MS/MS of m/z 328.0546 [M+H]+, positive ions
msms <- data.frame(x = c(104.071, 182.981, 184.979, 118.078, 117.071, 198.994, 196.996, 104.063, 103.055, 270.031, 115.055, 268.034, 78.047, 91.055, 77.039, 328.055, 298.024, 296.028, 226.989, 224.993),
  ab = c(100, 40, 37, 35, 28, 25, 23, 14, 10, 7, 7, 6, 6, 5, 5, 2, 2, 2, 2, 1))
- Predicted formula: C14H18BrNO3
- Any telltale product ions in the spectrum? 91.055 = benzyl/tropylium; 77.039 = phenyl
- Structural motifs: ester, amide, methoxy, benzene ring, aryl bromide
- Give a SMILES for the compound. COC(=O)C(C)NC(=O)CCc1ccc(Br)c(C)c1
- MS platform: Bruker timsTOF Pro 2
- Energy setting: stepped 20/40/60 eV
- Collision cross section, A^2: 164.2
